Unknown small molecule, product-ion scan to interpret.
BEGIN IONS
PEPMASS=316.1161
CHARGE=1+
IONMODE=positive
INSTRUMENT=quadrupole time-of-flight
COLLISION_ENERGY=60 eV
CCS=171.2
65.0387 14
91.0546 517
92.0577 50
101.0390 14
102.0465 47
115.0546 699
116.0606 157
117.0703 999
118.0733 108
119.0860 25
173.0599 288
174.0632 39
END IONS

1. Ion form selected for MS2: [M+H]+
2. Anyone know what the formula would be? C15H16F3NO3
3. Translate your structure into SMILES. C(F)(F)(F)C(O)CCNC(=O)c1cc2cc(C)c(C)cc2o1
